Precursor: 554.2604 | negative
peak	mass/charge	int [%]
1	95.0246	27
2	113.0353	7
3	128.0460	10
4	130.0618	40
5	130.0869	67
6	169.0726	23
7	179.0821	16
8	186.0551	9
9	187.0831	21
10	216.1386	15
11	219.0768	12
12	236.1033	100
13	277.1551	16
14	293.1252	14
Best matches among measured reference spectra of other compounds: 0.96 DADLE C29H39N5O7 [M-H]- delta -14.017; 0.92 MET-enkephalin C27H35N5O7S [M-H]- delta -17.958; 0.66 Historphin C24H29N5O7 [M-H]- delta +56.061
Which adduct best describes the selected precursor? [M-H]-
Exact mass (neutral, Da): 555.2693
Elemental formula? C28H37N5O7
Which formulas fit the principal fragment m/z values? 236.1033 C11H14N3O3-; 130.0869 C6H12NO2-; 130.0618 C4H8N3O2-
Predicted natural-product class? Amino acids and Peptides; Small peptides; Tripeptides
Identified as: Leu-enkephalin
Proposed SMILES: C(=O)(NCC(=O)NCC(=O)NC(Cc1ccccc1)C(=O)NC(CC(C)C)C(=O)O)C(N)Cc1ccc(O)cc1
Anyone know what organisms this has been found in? Mytilus edulis
Instrument: Orbitrap ID-X
Collision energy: 45% (normalized)
